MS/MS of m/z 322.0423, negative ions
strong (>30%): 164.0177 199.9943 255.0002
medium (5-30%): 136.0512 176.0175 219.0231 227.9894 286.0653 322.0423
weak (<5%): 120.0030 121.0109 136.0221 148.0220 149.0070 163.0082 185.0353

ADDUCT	[M-H]-
CANDIDATE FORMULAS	C14H14ClN3O2S (+0.2 ppm), C10H14ClN3O7 (-7.6 ppm), C15H12F2NO3P (-8.4 ppm); 87 CHNOPSFCl formulas within 10 ppm
FORMULA	C14H14ClN3O2S
PRECURSOR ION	C14H13ClN3O2S-
NAME	(1R,2R)-2-(5-chlorothiophen-2-yl)-N-[(3-cyclopropyl-1,2,4-oxadiazol-5-yl)methyl]cyclopropane-1-carboxamide
SMILES	O=C(NCc1nc(C2CC2)no1)C1CC1c1ccc(Cl)s1
INSTRUMENT	Bruker timsTOF Pro 2
COLLISION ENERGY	stepped 20/40/60 eV
CCS	183.9
